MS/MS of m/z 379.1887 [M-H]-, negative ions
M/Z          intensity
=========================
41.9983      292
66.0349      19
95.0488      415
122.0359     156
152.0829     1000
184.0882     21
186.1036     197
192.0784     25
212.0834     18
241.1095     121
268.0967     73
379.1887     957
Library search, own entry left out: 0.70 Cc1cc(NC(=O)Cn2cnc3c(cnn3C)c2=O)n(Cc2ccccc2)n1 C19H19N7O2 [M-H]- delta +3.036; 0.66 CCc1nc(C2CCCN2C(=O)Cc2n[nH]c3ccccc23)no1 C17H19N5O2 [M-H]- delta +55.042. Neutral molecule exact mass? 380.1961. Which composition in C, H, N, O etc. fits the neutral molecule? C20H24N6O2. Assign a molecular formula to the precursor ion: C20H23N6O2-. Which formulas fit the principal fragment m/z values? 186.1036 C11H12N3-, 152.0829 C7H10N3O-, 122.0359 C5H4N3O-, 95.0488 C4H5N3-, 41.9983 CNO-. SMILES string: Cc1cc(NC(=O)Cn2nc3n(c2=O)CCCCC3)n(Cc2ccccc2)n1. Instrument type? Orbitrap ID-X, MSn scans merged into one pseudo-MS2. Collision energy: merged NCE 20/40/45/60.
